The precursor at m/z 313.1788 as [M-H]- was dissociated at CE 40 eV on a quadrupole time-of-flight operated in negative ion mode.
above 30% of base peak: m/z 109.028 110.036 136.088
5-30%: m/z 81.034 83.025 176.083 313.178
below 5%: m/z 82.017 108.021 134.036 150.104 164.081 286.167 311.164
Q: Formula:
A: C16H22N6O
Q: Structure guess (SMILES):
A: CC(C)c1nccc(NC2CCCN(c3ncc[nH]c3=O)C2)n1
